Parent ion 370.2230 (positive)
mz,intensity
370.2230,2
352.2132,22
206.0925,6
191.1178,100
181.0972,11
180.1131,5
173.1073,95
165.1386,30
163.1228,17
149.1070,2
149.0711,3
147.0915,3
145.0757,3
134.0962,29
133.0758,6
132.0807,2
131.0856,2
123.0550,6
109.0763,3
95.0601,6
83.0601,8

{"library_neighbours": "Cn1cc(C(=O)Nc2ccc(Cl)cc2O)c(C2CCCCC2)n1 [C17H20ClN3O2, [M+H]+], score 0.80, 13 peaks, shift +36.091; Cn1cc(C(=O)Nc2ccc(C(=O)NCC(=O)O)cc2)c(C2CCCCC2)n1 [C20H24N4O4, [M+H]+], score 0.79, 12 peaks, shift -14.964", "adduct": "[M+H]+", "candidate_formulas": "C12H31N7O4S (-0.3 ppm), C15H28ClN9 (+0.3 ppm), C20H27N5O2 (-2.0 ppm); 18 CHNOPSFCl formulas within 5 ppm", "formula": "C20H27N5O2", "smiles": "Cn1cc(C(=O)Nc2ccc(N3CCOCC3)cn2)c(C2CCCCC2)n1", "instrument": "Orbitrap ID-X", "collision_energy": "NCE 45"}
